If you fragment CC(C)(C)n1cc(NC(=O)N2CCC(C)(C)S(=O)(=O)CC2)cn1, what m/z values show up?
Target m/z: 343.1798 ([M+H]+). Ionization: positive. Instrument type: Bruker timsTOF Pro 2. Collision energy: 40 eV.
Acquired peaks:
m/z 69.0709 I 0.04 = C5H9+
m/z 92.0172 I 0.02 = C2H6NOS+
m/z 95.0496 I 0.03 = C6H7O+
m/z 98.0969 I 0.12 = C6H12N+
m/z 104.0171 I 0.31 = C3H6NOS+
m/z 110.0333 I 0.32 = C4H4N3O+
m/z 122.0275 I 1.00 = C3H8NO2S+
m/z 124.0758 I 0.09 = C7H10NO+
m/z 136.0064 I 0.07 = C3H6NO3S+
m/z 142.0869 I 0.08
m/z 178.0900 I 0.59 = C7H16NO2S+
m/z 186.0593 I 0.02 = C8H12NO2S+
m/z 204.0695 I 0.11 = C8H14NO3S+
